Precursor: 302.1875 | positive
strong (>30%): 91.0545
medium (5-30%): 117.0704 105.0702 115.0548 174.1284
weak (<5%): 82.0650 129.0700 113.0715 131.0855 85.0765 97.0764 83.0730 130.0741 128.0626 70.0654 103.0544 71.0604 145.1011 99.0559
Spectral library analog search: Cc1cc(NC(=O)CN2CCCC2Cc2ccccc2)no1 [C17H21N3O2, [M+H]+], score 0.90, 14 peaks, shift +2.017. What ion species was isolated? [M+H]+. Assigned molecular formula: C17H23N3O2. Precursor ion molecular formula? C17H24N3O2+. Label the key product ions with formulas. 174.1284 C12H16N+; 117.0704 C9H9+; 115.0548 C9H7+; 105.0702 C8H9+; 91.0545 C7H7+. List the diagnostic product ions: 91.0545 = benzyl/tropylium. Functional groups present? amide; lactam; tertiary amine; benzene ring; piperazine; pyrrolidine. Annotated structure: O=C1CN(C(=O)CN2CCCC2Cc2ccccc2)CCN1. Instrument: Bruker timsTOF Pro 2. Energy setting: 60 eV.
